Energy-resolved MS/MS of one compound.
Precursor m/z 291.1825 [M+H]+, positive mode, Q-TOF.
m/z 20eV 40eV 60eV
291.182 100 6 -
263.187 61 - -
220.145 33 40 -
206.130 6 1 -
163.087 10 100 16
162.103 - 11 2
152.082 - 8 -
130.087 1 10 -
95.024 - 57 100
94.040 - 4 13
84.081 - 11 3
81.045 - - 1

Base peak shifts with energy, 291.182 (C15H23N4O2+) first, then 95.024 (C4H3N2O+) at the top of the ramp.
Which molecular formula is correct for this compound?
C15H22N4O2
Proposed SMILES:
c1(C(=O)N2CCCNC(=O)C2C)ccn(C2CCCC2)n1
